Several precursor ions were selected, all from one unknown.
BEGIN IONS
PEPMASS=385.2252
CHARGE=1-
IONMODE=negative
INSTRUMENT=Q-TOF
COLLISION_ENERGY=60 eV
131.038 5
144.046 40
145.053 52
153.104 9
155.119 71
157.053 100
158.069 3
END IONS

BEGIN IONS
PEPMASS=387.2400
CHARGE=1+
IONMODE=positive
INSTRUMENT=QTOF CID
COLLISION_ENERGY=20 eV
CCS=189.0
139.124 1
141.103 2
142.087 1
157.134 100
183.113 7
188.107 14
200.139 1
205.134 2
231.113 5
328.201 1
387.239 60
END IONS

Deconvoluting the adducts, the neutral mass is 386.2325 from 385.2252 as [M-H]-; 386.2327 from 387.2400 as [M+H]+.
{"formula": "C21H30N4O3", "fragments": "from the [M+H]+ precursor, 231.113 C13H15N2O2+, 188.107 C12H14NO+, 183.113 C9H15N2O2+, 157.134 C8H17N2O+", "smiles": "CCOc1cccc2[nH]cc(CCNC(=O)N3CCCC(CNC(C)=O)C3)c12", "name": "3-(acetamidomethyl)-N-[2-(4-ethoxy-1H-indol-3-yl)ethyl]piperidine-1-carboxamide"}
